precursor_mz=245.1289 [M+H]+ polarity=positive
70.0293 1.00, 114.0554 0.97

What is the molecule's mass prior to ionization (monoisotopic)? 244.1212. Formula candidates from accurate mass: C6H18ClFN6O (+0.6 ppm), C14H16N2O2 (+1.8 ppm), C11H20ClF3 (+4.3 ppm), C13H21ClO2 (-5.7 ppm); 12 CHNOPSFCl formulas within 10 ppm. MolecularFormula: C14H16N2O2. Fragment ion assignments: 70.0293 C3H4NO+. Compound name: 3-(5-methoxy-2,3-dihydro-1H-indol-1-yl)-2,2-dimethyl-3-oxopropanenitrile. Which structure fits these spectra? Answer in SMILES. COc1ccc2c(c1)CCN2C(=O)C(C)(C)C#N. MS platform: Bruker timsTOF Pro 2. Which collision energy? 40 eV. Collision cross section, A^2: 154.9.
